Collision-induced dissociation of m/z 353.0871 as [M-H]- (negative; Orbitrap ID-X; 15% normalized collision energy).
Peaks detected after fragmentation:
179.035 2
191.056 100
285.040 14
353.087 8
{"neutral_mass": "354.0951", "formula": "C16H18O9", "neutral_losses": "C9H6O3 (a caffeoyl unit) to 191.056", "diagnostic_ions": "191.056 = quinate", "class": "Organooxygen compounds / Alcohols and polyols", "np_class": "Shikimates and Phenylpropanoids; Phenylpropanoids (C6-C3); Cinnamic acids and derivatives", "groups": "carboxylic acid; ester; phenol; alcohol; benzene ring", "smiles": "OC1CC(OC(=O)C=Cc2ccc(O)c(O)c2)(C(=O)O)CC(O)C1O", "name": "1-Caffeoylquinic acid", "reported_from": "Morus alba, Cynara cardunculus, Xanthium strumarium"}
